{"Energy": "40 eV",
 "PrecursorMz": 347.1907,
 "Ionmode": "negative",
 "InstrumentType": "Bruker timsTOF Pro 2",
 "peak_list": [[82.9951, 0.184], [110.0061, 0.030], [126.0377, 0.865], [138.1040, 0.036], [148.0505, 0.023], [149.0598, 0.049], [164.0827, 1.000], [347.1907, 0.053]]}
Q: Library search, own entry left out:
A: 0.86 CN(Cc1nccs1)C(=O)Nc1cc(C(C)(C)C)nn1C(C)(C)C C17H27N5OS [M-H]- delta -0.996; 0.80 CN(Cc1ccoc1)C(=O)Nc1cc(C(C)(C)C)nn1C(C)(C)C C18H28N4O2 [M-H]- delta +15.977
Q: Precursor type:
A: [M-H]-
Q: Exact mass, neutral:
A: 348.1984
Q: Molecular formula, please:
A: C18H28N4OS
Q: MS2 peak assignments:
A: 164.0827 C8H10N3O-, 138.1040 C7H12N3-, 126.0377 C6H8NS-, 110.0061 C5H4NS-, 82.9951 C4H3S-
Q: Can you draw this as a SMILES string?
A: CN(Cc1cccs1)C(=O)Nc1cc(C(C)(C)C)nn1C(C)(C)C
